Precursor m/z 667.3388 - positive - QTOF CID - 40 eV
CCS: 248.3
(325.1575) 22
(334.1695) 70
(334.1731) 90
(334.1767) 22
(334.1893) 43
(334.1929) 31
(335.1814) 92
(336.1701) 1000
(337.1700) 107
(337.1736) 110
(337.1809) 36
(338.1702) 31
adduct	[2M+H]+
formula	C18H21F2N3O
